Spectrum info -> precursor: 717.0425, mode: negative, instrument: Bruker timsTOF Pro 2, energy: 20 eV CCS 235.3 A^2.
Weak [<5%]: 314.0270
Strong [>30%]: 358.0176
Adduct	[2M-H]-
Formula	C12H13N3O6S2
Fragments	358.0176 C12H12N3O6S2-
